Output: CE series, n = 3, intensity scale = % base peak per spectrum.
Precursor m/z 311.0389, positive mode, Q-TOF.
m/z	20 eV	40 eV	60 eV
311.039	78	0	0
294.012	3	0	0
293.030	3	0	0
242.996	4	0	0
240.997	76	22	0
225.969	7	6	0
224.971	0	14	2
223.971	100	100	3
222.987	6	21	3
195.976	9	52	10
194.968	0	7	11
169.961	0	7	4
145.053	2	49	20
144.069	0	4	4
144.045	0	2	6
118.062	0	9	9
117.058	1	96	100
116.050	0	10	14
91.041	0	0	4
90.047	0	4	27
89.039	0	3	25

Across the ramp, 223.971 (C9H7BrNO+) is the base peak at the low end and 117.058 (C8H7N+) at the high end.
- What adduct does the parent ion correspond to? [M+H]+
- Peak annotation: 240.997 C9H10BrN2O+; 223.971 C9H7BrNO+; 222.987 C9H8BrN2+; 195.976 C8H7BrN+; 194.968 C8H6BrN+; 145.053 C9H7NO+; 117.058 C8H7N+; 116.050 C8H6N+
- Based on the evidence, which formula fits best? C13H15BrN2O2
- Output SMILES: C=CC(CO)NC(=O)c1cc(Br)cnc1C1CC1
